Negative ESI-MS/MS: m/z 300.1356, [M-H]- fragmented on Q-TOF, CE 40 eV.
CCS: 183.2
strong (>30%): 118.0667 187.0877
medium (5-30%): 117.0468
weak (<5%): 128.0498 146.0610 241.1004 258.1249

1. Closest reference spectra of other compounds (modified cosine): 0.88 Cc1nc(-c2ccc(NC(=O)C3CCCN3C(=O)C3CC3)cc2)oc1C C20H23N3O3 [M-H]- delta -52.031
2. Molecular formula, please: C16H19N3O3
3. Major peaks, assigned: 187.0877 C11H11N2O-; 146.0610 C9H8NO-; 118.0667 C8H8N-
4. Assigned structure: CC(=O)NCCC(=O)Nc1ccc(-c2nc(C)c(C)o2)cc1
5. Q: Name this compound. N-[4-(4,5-dimethyl-1,3-oxazol-2-yl)phenyl]-3-acetamidopropanamide
